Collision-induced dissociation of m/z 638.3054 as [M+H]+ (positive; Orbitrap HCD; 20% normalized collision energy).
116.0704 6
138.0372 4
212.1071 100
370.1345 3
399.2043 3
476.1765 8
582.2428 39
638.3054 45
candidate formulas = C21H48ClN9O9S (-0.5 ppm), C38H43N3O4S (+1.1 ppm), C32H45ClF5NO4 (+3.8 ppm); 259 CHNOPSFCl formulas within 5 ppm
formula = C38H43N3O4S
precursor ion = C38H44N3O4S+
class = Phenylpyridines
name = Fiboflapon
smiles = CCOc1ccc(-c2ccc(Cn3c(CC(C)(C)C(=O)O)c(SC(C)(C)C)c4cc(OCc5ccc(C)cn5)ccc43)cc2)cn1
